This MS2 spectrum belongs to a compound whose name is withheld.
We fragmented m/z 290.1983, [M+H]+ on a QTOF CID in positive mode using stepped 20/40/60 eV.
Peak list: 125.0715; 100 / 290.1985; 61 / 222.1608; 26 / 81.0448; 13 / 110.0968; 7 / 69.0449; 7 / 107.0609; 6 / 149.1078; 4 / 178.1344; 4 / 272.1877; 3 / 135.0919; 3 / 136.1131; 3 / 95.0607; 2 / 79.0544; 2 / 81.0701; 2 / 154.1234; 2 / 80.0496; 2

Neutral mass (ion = [M+H]+): 290.1983 - 1.0073 = 289.1910 Da.
For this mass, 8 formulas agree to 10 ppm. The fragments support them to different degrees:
C12H24FN5O2 -1.3 ppm, 74%
C15H23N5O +2.6 ppm, 98%
C13H28N3O2P -3.1 ppm, 75%
C12H27N5OS -9.0 ppm, 74%
Of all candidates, C15H23N5O explains the product ions best (+2.6 ppm, RDBE 7).
My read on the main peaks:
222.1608 C12H20N3O+, loss of C3H4N2
149.1078 C9H13N2+, loss of C6H11N3O
125.0715 C6H9N2O+, loss of C9H15N3
110.0968 C7H12N+, loss of C8H12N4O
107.0609 C6H7N2+, loss of C9H17N3O
81.0448 C4H5N2+, loss of C11H19N3O
69.0449 C3H5N2+, loss of C12H19N3O
It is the C15H23N5O compound drawn as OC(CN1CCC(Cn2cccn2)CC1)Cn1cccn1.
Isomeric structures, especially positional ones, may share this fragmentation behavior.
